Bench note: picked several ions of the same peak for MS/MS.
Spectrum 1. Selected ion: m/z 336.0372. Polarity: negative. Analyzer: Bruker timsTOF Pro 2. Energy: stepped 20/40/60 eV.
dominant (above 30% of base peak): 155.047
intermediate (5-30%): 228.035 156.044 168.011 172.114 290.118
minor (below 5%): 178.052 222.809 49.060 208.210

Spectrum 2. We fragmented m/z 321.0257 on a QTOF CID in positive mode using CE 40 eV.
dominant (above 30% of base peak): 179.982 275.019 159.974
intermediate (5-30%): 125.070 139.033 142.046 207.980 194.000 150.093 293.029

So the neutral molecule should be 337.0445 from 336.0372 as [M-H]-; 337.0450 from 321.0257 as [M+H-NH3]+.
FORMULA: C12H11ClF3N3O3
FRAGMENTS: from the [M+H-NH3]+ precursor, 293.029 C11H9ClF3N2O2+; 275.019 C11H7ClF3N2O+; 179.982 C6H2ClF3N+; 159.974 C6HClF2N+; 125.070 C6H9N2O+
SMILES: NC(=O)C1(NC(=O)c2ncc(C(F)(F)F)cc2Cl)CCOC1
